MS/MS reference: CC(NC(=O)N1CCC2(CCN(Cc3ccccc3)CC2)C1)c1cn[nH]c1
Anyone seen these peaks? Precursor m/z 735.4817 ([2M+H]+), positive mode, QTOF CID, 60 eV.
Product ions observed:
>30%: 257.1631 [C16H21N2O+] 274.1921 [C16H24N3O+] 368.2451 [C21H30N5O+]. 5-30%: 91.0547 [C7H7+] 95.0630 159.0939 167.1197 [C9H15N2O+] 231.1870 [C15H23N2+] 300.2077 [C18H26N3O+]. <5%: 275.1168.
Collision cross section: 272.4
